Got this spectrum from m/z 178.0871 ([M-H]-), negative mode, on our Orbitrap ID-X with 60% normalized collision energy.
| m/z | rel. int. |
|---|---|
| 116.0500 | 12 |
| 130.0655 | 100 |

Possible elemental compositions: C10H13NO2 (-1.4 ppm), C5H14ClN5 (+3.4 ppm). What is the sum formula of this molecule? C10H13NO2. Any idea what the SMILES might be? Cc1cccc(C)c1NCC(=O)O.
